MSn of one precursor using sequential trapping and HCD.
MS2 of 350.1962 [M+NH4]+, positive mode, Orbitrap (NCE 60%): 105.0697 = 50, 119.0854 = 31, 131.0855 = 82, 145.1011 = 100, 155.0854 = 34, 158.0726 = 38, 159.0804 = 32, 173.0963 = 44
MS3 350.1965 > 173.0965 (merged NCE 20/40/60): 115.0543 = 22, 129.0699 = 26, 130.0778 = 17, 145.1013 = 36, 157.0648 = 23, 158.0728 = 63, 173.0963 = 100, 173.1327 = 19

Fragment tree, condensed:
C19H28NO5+ -(C7H15NO4)-> C12H13O+
FORMULA: C19H24O5
NP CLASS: Terpenoids; Sesquiterpenoids
SMILES: C12(C)C(=O)C=CC1C(C)CC1OC(=O)C(C)C1C2OC(=O)C(=C)C
NAME: Arnicolide D
